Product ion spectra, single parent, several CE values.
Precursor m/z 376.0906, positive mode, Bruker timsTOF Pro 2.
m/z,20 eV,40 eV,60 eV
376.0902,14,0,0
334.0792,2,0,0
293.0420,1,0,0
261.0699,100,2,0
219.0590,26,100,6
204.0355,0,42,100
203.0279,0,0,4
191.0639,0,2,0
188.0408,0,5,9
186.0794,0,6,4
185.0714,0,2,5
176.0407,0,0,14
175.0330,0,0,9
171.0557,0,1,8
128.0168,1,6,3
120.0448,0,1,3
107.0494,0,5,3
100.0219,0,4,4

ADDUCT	[M+H]+
FRAGMENTS	261.0699 C13H13N2O2S+, 219.0590 C11H11N2OS+, 176.0407 C9H8N2S+
FORMULA	C16H17N5O2S2
SMILES	COc1ccccc1N(C(C)=O)c1nc(CSc2nncn2C)cs1
